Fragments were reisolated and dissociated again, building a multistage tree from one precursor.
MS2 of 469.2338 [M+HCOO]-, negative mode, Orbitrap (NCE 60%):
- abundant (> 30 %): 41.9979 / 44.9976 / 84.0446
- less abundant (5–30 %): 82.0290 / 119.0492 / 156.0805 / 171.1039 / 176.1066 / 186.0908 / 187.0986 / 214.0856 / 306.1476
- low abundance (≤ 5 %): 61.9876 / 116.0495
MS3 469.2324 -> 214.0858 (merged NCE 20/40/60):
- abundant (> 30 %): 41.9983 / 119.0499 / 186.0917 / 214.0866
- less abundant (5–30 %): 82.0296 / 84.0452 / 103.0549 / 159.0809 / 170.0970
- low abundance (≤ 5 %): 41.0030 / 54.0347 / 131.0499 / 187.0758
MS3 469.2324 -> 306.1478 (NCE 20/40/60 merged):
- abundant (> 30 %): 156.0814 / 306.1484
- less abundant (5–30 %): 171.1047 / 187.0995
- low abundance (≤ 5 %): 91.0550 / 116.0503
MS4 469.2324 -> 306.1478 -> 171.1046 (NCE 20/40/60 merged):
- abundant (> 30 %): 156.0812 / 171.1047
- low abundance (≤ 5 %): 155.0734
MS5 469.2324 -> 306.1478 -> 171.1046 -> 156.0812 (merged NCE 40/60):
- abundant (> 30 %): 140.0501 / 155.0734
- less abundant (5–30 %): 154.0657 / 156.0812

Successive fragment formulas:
C26H33N2O6- -(C13H21NO4)-> C13H12NO2-
Formula: C25H32N2O4
Smiles: O=C(NCCCC(=O)OC)C(Cc1ccccc1)NC(=O)c1ccc(C(C)(C)C)cc1
